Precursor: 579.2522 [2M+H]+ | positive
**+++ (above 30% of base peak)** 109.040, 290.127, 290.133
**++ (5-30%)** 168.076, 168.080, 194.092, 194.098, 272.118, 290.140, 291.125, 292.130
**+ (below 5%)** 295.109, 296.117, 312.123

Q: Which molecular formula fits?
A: C15H16FN3O2
Q: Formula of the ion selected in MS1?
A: C30H33F2N6O4+
Q: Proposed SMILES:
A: Cn1cc(C(=O)N2CC(O)CC2c2ccc(F)cc2)cn1
Q: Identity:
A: 5-(4-fluorophenyl)-1-(1-methyl-1H-pyrazole-4-carbonyl)pyrrolidin-3-ol
Q: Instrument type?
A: Bruker timsTOF Pro 2
Q: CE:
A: 40 eV
Q: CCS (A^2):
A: 228.8
